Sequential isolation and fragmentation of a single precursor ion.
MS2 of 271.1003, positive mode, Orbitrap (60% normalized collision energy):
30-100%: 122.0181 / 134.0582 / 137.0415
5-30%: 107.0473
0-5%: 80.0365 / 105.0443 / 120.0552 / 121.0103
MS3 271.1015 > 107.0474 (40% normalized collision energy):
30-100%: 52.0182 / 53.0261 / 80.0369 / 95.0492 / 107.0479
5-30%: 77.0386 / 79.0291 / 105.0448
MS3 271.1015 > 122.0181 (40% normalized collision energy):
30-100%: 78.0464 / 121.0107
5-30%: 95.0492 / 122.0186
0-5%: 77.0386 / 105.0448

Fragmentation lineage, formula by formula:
C14H15N4S+ -(C7H9N4)-> C7H6S+
Q: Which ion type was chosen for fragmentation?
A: [M+H]+
Q: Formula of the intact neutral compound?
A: C14H14N4S
Q: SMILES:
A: CSc1ccc(CNc2cnc3[nH]ncc3c2)cc1
